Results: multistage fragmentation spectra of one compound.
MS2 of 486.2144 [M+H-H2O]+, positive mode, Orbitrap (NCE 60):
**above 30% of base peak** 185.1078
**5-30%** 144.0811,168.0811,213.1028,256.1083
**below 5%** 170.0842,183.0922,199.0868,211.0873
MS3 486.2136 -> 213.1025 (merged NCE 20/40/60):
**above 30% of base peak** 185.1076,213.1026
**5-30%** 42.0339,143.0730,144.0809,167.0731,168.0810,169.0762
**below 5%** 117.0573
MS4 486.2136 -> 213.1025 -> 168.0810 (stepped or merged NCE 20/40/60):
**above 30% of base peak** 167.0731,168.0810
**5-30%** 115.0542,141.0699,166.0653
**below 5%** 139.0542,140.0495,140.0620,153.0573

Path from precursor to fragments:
C27H28N5O4+ -(C14H15N3O3)-> C13H13N2O+ -(CH3NO)-> C12H10N+
1. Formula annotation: C27H29N5O5
2. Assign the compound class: Benzodiazines
3. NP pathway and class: Alkaloids / Anthranilic acid alkaloids / Quinazoline alkaloids
4. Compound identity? Scequinadoline I
5. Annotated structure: OC1(CC2C(=O)NC(O)(C(C)C)c3nc4ccccc4c(=O)n32)c2ccccc2N2C(=O)C(C)(C)NC21
